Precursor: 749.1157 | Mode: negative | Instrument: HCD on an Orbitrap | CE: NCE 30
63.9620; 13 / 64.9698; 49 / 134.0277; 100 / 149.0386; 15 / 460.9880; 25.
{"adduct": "[M-H]-", "formula": "C33H31Cl2F3N6O3S2", "fragments": "149.0386 C4H9N2O2S-, 134.0277 C4H8NO2S-, 64.9698 HO2S-, 63.9620 O2S-", "name": "CB1-IN-1", "smiles": "O=C(NN1CCCCC1)c1nn(-c2ccc(Cl)cc2Cl)c(-c2ccc(C#Cc3ccc(C(F)(F)F)cc3)s2)c1CNS(=O)(=O)N1CCCC1"}
